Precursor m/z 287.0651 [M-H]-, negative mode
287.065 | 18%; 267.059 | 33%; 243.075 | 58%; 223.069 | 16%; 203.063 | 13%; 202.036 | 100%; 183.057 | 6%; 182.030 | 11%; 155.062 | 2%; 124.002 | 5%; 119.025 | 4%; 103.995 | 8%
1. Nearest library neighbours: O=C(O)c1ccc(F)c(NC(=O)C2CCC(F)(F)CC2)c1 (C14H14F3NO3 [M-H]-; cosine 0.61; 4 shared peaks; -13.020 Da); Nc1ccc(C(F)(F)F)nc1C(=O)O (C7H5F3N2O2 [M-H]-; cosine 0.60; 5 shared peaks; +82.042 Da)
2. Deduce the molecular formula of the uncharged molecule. C12H11F3N2O3
3. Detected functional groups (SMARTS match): carboxylic acid; amide; pyridine; trifluoromethyl
4. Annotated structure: C=CCN(CC(F)(F)F)C(=O)c1ccnc(C(=O)O)c1
5. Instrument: Bruker timsTOF Pro 2
6. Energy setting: 20 eV
7. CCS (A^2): 164.3
